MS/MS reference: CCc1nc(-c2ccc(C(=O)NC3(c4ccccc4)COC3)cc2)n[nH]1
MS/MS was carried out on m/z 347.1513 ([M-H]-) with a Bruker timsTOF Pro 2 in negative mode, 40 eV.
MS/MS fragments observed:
short (up to 5%): 197.084 248.097 302.118 | medium (5 to 30%): 172.088 185.096 186.104 214.099 | tall (over 30%): 171.080 317.141
CCS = 197.9
